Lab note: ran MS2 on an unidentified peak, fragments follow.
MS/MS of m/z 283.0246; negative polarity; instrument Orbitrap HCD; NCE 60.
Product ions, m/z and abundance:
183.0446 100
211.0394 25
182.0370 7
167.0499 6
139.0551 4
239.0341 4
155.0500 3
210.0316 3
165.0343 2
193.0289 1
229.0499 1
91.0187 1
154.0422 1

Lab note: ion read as [M-H]-, so M = 283.0246 + 1.0073 = 284.0319 Da.
Candidates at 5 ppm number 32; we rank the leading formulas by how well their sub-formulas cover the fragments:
C15H8O6 -0.7 ppm, 99%
C13H10F2O3S 0.0 ppm, 98%
C8H11ClF2N4OS +3.0 ppm, 97%
C5H12ClF3N4O2S -1.0 ppm, 96%
Equal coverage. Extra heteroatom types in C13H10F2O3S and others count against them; C15H8O6 stands (-0.7 ppm, RDBE 12).
Identify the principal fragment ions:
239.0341 C14H7O4-, loss of carbon dioxide (CO2)
211.0394 C13H7O3-, loss of C2O3
183.0446 C12H7O2-, loss of C3O4
182.0370 C12H6O2-, loss of C3HO4
167.0499 C12H7O-, loss of C3O5
Give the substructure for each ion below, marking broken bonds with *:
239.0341 *c1cc(O)c2c(c1)C(=O)c1cccc(O)c1C2=O
So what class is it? Benzenoids > Anthracenes > Anthracenecarboxylic acids and derivatives
Which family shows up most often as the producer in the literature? Polygonaceae
Answer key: Rhein (C15H8O6); SMILES O=C(O)c1cc(O)c2c(c1)C(=O)c1cccc(O)c1C2=O
